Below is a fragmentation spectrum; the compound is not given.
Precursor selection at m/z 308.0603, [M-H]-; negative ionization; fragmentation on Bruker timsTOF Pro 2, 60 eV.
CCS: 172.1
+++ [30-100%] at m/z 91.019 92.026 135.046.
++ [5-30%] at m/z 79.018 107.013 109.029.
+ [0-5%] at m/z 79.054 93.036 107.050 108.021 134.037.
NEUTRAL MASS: 309.0671
FORMULA: C14H15NO5S
GROUPS: carboxylic acid, amide, thioether, benzene ring
SMILES: O=C(NC1(C(=O)O)CCSC1)c1cccc2c1OCCO2
